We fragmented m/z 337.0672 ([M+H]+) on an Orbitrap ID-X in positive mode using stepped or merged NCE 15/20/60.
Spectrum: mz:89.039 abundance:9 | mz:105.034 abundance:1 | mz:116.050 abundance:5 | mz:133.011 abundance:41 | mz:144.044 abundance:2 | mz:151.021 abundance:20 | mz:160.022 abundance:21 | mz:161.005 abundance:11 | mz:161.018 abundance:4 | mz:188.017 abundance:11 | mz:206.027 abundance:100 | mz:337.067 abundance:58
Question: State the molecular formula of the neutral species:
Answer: C15H16N2O3S2
Question: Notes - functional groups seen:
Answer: amide; benzene ring; pyrrolidine; thiazole
Question: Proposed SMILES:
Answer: CS(=O)(=O)C1CCN(C(=O)c2ncsc2-c2ccccc2)C1
